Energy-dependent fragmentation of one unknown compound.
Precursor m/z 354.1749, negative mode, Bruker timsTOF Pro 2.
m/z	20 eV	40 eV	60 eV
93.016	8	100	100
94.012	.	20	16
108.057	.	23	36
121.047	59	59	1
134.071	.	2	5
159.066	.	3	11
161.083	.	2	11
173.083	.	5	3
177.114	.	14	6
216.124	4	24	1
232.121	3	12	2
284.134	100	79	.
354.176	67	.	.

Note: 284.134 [C12H16F2N5O-] is the top peak at low CE, replaced by 93.016 [C3H3F2O-] once the energy is high.
adduct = [M-H]-
fragments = 284.134 C12H16F2N5O-; 232.121 C11H14N5O-; 216.124 C11H14N5-; 177.114 C9H13N4-; 161.083 C8H9N4-; 159.066 C8H7N4-; 121.047 C5H7F2O-; 108.057 C5H6N3-
formula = C16H23F2N5O2
smiles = Cc1nnc(C2CN(C)CC23CN(C(=O)C(F)(F)C2(O)CCC2)C3)[nH]1
